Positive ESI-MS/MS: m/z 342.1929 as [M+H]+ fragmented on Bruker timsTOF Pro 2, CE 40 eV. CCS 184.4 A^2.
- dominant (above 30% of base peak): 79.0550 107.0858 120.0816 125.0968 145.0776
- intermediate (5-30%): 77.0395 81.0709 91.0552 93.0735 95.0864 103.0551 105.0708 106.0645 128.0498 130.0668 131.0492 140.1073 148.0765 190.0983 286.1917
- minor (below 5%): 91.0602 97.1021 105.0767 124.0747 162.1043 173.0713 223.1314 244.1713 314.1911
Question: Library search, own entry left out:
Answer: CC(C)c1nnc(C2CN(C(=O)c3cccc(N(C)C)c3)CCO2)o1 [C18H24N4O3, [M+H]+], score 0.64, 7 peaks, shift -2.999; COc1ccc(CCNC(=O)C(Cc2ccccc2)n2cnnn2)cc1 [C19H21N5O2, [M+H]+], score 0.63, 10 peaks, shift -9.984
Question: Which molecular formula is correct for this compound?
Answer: C18H23N5O2
Question: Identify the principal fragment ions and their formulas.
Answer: 125.0968 C8H13O+; 120.0816 C8H10N+; 79.0550 C6H7+
Question: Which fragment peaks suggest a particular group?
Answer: 91.0552 = benzyl/tropylium
Question: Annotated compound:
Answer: N-(octahydro-1-benzofuran-4-yl)-3-phenyl-2-(1H-1,2,3,4-tetrazol-1-yl)propanamide
Question: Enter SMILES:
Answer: O=C(NC1CCCC2OCCC12)C(Cc1ccccc1)n1cnnn1
